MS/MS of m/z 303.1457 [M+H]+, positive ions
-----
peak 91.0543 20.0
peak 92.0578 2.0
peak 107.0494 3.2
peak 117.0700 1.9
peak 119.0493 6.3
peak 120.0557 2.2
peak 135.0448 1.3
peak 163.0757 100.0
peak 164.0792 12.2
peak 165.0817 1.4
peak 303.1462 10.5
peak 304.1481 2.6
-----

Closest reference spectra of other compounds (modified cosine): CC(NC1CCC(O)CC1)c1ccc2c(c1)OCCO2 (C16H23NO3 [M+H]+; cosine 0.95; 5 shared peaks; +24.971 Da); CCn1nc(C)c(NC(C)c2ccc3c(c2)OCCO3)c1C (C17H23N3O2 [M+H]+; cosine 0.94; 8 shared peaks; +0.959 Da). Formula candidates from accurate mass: C15H18N4O3 (+1.8 ppm), C13H23N2O4P (-3.7 ppm), C14H23ClN2O3 (-4.3 ppm), C11H24ClFN2O4 (-8.1 ppm), C8H23N4O6P (+9.6 ppm); 33 CHNOPSFCl formulas within 10 ppm. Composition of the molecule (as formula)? C15H18N4O3. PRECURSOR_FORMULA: C15H19N4O3+. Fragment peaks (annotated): 163.0757 C10H11O2+, 119.0493 C8H7O+, 91.0543 C7H7+. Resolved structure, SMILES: CC(NC(=O)CCn1cncn1)c1ccc2c(c1)OCCO2. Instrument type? Bruker timsTOF Pro 2. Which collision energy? 20/40/60 eV combined. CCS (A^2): 164.2.
